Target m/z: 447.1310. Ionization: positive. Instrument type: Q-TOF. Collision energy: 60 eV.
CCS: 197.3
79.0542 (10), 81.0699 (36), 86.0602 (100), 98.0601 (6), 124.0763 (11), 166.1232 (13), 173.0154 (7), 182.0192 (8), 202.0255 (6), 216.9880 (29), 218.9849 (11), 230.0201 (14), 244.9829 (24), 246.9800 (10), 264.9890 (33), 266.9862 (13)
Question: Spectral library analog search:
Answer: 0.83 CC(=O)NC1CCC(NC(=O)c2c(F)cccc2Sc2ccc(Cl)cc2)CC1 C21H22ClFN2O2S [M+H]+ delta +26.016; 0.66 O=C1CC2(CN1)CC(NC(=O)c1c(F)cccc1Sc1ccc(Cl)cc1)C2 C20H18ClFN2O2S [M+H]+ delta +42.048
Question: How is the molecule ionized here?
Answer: [M+H]+
Question: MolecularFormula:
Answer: C23H24ClFN2O2S
Question: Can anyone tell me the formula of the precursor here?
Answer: C23H25ClFN2O2S+
Question: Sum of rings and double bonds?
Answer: 12
Question: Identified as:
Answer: 2-[(4-chlorophenyl)sulfanyl]-6-fluoro-N-[4-(2-oxopyrrolidin-1-yl)cyclohexyl]benzamide
Question: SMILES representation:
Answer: O=C(NC1CCC(N2CCCC2=O)CC1)c1c(F)cccc1Sc1ccc(Cl)cc1
